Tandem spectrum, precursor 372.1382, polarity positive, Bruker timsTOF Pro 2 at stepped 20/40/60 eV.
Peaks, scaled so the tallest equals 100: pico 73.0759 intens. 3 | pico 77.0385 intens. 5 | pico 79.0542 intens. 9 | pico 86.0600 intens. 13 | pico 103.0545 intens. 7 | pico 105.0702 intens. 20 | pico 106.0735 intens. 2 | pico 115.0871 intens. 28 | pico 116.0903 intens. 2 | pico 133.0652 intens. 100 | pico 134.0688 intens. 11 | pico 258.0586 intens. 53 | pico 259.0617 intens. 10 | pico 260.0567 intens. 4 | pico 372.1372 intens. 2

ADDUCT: [M+H]+
PRECURSOR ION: C19H22N3O3S+
FORMULA: C19H21N3O3S
RDBE: 11
SMILES: c1(C(=O)N2CCNC(=O)CC2)ccsc1NC(=O)c1ccc(CC)cc1
